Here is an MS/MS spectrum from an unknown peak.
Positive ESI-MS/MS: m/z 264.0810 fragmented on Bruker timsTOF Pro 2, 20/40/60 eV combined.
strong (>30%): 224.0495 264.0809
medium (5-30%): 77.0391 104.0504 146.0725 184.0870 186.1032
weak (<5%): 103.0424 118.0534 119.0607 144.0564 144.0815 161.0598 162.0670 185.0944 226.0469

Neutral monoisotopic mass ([M+H]+): 264.0810 - 1.0073 = 263.0737 Da
31 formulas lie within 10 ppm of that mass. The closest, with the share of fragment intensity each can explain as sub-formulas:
C7H16F2NO5P +1.2 ppm, 41%
C12H10F5N +1.5 ppm, 44%
C10H7F2N7 +2.4 ppm, 45%
C12H13N3O2S +3.3 ppm, 59%
C5H13F3N5O2P -8.3 ppm, 45%
C10H7F2N7 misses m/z 186.1032; C12H13N3O2S gets it as C11H12N3+.
Formula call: C12H13N3O2S | +3.3 ppm | RDBE 8
Breaking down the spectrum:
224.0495 C9H10N3O2S+, loss of C3H4
186.1032 C11H12N3+, loss of CH2O2S
185.0944 C11H11N3+, loss of CH3O2S
184.0870 C11H10N3+, loss of CH4O2S
146.0725 C8H8N3+, loss of C4H6O2S
77.0391 C6H5+, loss of C6H9N3O2S; phenyl
Pieces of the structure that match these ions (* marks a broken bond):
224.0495 *n1c(-c2ccccc2)nnc1S(C)(=O)=O
186.1032 *c1nnc(-c2ccccc2)n1CC=C
185.0944 *c1nnc(-c2ccccc2)n1CC=C
184.0870 *c1nnc(-c2ccccc2)n1CC=C
This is 3-methanesulfonyl-5-phenyl-4-(prop-2-en-1-yl)-4H-1,2,4-triazole (C12H13N3O2S): C=CCn1c(-c2ccccc2)nnc1S(C)(=O)=O
